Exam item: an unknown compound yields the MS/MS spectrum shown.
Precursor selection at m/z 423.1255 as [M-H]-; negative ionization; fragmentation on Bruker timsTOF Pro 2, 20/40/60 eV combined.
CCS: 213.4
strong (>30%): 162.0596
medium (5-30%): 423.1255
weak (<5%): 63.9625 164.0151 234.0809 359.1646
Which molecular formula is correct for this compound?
C19H25ClN4O3S
SMILES:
CC1CN(C(=O)Nc2cnn(-c3ccc(Cl)cc3)c2C(C)C)CCS(=O)(=O)C1
